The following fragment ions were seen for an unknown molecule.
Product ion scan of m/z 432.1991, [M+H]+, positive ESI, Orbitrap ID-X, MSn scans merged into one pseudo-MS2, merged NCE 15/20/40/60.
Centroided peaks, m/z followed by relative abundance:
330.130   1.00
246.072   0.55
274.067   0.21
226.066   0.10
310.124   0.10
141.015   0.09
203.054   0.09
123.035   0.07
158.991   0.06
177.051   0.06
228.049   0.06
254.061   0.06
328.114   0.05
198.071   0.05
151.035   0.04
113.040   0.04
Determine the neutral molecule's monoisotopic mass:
431.1908
Formula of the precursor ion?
C24H28F2NO4+
Q: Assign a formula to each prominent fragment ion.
330.130 C19H18F2NO2+; 310.124 C19H17FNO2+; 274.067 C15H10F2NO2+; 254.061 C15H9FNO2+; 246.072 C14H10F2NO+; 226.066 C14H9FNO+; 203.054 C12H7F2N+; 177.051 C11H7F2+
The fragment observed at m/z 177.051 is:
C11H7F2+
Seeing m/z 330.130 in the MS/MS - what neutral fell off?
C5H10O2
Best-fit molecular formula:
C24H27F2NO4
Total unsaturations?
11
Notes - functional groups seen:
ester, ketone, benzene ring, aryl fluoride
Which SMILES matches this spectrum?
CC1=C(C(=O)OCC2CCCO2)C(c2ccc(F)c(F)c2)C2=C(CC(C)(C)CC2=O)N1
